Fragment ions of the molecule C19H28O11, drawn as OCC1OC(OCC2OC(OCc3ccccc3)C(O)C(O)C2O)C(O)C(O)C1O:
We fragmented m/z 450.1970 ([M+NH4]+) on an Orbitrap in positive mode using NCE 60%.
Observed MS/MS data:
**dominant [>30%]** 85.028 [C4H5O2+]; 91.054 [C7H7+]
**intermediate [5-30%]** 57.033 [C3H5O+]; 61.028 [C2H5O2+]; 69.033 [C4H5O+]; 81.033 [C5H5O+]; 97.028 [C5H5O2+]; 109.028 [C6H5O2+]; 127.039 [C6H7O3+]
**minor [<5%]** 53.038 [C4H5+]; 55.018 [C3H3O+]; 73.028 [C3H5O2+]; 99.044 [C5H7O2+]
